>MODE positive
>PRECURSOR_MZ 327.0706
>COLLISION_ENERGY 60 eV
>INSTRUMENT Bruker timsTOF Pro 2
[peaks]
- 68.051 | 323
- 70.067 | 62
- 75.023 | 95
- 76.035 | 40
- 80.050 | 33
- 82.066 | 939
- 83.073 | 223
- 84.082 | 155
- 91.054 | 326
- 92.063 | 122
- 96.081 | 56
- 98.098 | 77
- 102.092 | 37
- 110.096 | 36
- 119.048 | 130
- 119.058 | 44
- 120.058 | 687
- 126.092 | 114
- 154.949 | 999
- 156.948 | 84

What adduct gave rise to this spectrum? [M+H]+. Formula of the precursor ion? C14H20BrN2O2+. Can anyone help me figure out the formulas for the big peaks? 154.949 C6H4Br+, 120.058 C8H8O+, 91.054 C7H7+, 82.066 C5H8N+, 68.051 C4H6N+. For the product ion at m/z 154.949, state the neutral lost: C8H16N2O2. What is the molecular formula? C14H19BrN2O2. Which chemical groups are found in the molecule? amide, primary amine, benzene ring, pyrrolidine, aryl bromide. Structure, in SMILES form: CC(Oc1cccc(Br)c1)C(=O)N1CCC(CN)C1.
